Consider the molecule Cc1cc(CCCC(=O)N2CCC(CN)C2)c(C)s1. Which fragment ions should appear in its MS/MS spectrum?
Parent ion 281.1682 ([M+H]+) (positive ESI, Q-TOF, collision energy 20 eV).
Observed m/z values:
84.081 6
101.108 30
125.043 2
153.074 3
163.059 3
165.074 2
169.134 5
181.069 70
263.159 5
281.169 100
Collision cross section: 162.5
